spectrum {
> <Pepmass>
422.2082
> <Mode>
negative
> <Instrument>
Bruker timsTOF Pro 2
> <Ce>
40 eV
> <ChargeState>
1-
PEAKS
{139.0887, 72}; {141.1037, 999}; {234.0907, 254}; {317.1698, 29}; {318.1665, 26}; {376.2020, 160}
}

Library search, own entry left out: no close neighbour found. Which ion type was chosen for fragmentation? [M+HCOO]-. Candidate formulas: C23H27N3O2 (-0.9 ppm), C20H28FN3O3 (-3.9 ppm), C10H29ClFN9O3 (+9.0 ppm); 43 CHNOPSFCl formulas within 10 ppm. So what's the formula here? C23H27N3O2. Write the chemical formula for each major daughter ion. 376.2020 C23H26N3O2-; 234.0907 C16H12NO-; 141.1037 C7H13N2O-; 139.0887 C7H11N2O-. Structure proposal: CC(=O)NC1CCCN(C(=O)CN2CCc3c(-c4ccccc4)cccc32)C1. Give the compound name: N-{1-[2-(4-phenyl-2,3-dihydro-1H-indol-1-yl)acetyl]piperidin-3-yl}acetamide.
